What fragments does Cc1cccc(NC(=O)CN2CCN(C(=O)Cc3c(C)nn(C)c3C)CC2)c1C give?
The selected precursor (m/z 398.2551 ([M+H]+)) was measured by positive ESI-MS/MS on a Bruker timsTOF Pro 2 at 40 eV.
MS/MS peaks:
99.0923 288 "C5H11N2+"; 123.0921 1000 "C7H11N2+"; 151.0867 55 "C8H11N2O+"; 194.1296 24 "C10H16N3O+"; 248.1762 57 "C14H22N3O+"; 249.1720 163 "C13H21N4O+"
